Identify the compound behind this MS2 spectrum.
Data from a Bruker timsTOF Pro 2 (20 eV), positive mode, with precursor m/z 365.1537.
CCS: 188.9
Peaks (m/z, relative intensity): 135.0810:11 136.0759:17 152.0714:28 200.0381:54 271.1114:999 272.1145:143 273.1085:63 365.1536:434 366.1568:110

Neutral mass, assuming [M+H]+: 365.1537 - 1.0073 = 364.1464 Da.
Accurate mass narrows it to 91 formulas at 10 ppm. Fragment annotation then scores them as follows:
C17H22FN4O2P 0.0 ppm, 92%
C11H24N8O2S2 +0.2 ppm, 92%
C16H18F2N6O2 +1.4 ppm, 92%
C18H24N2O4S +2.0 ppm, 92%
C11H19ClF2N10 +3.7 ppm, 92%
C18H24N2O4S and C11H24N8O2S2 tie on the fragments. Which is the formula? C18H24N2O4S (+2.0 ppm, RDBE 8).
Formulas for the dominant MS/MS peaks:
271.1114 C12H19N2O3S+, loss of C6H6O
200.0381 C8H10NO3S+, loss of C10H15NO
Assign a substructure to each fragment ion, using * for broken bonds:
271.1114 *CCCn1cc(S(=O)(=O)N(CC)CC)ccc1=O
200.0381 *CCCn1cc(S(*)(=O)=O)ccc1=O
Note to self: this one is CCN(CC)S(=O)(=O)c1ccc(=O)n(CCCOc2ccccc2)c1, C18H24N2O4S.
